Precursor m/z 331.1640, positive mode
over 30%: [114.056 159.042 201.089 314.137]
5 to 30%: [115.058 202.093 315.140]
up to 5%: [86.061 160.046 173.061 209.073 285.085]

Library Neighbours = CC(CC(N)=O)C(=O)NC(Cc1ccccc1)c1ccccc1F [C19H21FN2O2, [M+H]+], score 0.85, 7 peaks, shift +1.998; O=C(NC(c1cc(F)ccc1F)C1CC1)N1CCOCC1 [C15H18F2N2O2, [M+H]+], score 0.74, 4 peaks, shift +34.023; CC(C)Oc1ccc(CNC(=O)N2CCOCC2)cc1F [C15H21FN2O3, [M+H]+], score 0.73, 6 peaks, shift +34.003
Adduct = [M+H]+
Neutral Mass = 330.1555
Candidate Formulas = C11H27FN4O2S2 (+2.4 ppm), C16H21F3N2O2 (+3.7 ppm), C11H24F2N4O3S (+9.1 ppm); 45 CHNOPSFCl formulas within 10 ppm
Formula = C16H21F3N2O2
Precursor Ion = C16H22F3N2O2+
Fragments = 314.137 C16H19F3NO2+; 201.089 C11H12F3+; 159.042 C8H6F3+; 114.056 C5H8NO2+
Neutral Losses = H3N (ammonia) to 314.137
Smiles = CC(CC(N)=O)C(=O)NC(c1cccc(C(F)(F)F)c1)C(C)C
Instrument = Bruker timsTOF Pro 2
Collision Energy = 20 eV
Ccs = 248.1
